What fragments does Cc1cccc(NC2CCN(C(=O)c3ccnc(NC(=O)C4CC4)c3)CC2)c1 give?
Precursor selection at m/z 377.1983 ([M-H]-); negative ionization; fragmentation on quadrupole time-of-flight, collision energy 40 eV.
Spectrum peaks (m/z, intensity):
(377.199, 1000) [C22H25N4O2-];(132.081, 591) [C9H10N-];(161.071, 563) [C9H9N2O-];(106.066, 283) [C7H8N-];(281.178, 225) [C17H21N4-];(270.125, 203) [C15H16N3O2-];(136.052, 179) [C6H6N3O-];(93.046, 176) [C5H5N2-];(309.174, 154);(349.205, 142) [C21H25N4O-];(202.099, 104) [C11H12N3O-];(204.076, 82) [C10H10N3O2-]
Ion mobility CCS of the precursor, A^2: 212.4
